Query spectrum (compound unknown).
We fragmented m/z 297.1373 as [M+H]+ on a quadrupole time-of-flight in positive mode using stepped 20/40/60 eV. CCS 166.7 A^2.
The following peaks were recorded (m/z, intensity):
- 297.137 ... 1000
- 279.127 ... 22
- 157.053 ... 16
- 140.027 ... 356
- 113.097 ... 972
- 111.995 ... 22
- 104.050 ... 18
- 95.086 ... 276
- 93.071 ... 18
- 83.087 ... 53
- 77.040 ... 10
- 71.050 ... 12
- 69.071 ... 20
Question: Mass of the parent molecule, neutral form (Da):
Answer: 296.1292
Question: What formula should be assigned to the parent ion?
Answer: C15H22ClN2O2+
Question: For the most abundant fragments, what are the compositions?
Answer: 140.027 C7H7ClN+; 113.097 C7H13O+; 95.086 C7H11+
Question: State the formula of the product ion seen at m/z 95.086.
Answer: C7H11+
Question: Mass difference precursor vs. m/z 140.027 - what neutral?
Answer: C8H15NO2
Question: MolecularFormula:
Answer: C15H21ClN2O2
Question: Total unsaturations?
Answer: 6
Question: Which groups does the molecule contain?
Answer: amide; pyridine; aryl chloride
Question: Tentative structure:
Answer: CCC1(C(=O)NC(C)c2ccc(Cl)cn2)CCOCC1
